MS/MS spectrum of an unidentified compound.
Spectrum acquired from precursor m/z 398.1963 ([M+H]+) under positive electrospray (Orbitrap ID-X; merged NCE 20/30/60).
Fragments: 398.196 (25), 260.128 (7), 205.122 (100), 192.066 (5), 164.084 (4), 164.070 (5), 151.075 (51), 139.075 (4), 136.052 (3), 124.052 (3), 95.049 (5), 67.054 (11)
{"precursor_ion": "C23H28NO5+", "formula": "C23H27NO5", "rdbe": "11", "smiles": "CCOC(=O)c1ccc(NC(=O)C2(c3ccc(OC)c(OC)c3)CCCC2)cc1"}
